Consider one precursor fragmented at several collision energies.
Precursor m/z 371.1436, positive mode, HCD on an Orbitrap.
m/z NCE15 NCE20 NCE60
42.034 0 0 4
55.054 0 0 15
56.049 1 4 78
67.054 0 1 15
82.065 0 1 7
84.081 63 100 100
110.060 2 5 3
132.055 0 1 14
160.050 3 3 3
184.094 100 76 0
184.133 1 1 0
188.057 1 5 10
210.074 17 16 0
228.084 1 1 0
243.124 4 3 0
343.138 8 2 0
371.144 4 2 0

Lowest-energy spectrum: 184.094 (C7H13F3NO+) on top. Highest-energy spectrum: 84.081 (C5H10N+) on top.
Ion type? [M+H]+. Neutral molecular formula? C15H17F3N6O2. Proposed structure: O=C(Nc1ccc(-n2cnnn2)cc1)N1CCCC(OCC(F)(F)F)C1.
